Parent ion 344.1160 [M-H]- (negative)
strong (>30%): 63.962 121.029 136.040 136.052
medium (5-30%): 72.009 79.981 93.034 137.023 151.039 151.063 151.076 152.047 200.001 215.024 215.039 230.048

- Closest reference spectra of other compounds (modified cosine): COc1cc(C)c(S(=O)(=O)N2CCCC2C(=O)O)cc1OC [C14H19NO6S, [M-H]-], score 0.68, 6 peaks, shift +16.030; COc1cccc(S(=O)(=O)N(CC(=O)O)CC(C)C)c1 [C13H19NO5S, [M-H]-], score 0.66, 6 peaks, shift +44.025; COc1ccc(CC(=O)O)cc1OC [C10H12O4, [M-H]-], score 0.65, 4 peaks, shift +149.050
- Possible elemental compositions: C12H20F4N3O2P (+1.0 ppm), C16H19ClF3N3 (+3.8 ppm), C15H23NO6S (-3.9 ppm); 33 CHNOPSFCl formulas within 5 ppm
- What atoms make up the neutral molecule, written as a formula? C15H23NO6S
- Which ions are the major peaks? 230.048 C9H12NO4S-, 151.076 C9H11O2-, 136.052 C8H8O2-, 79.981 H2NO2S-, 63.962 O2S-
- SMILES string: N(C(C(=O)O)C(C)(C)C)S(=O)(=O)c1cc(OC)c(OC)cc1C
- Instrument: Orbitrap ID-X
- Collision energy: 60% (normalized)
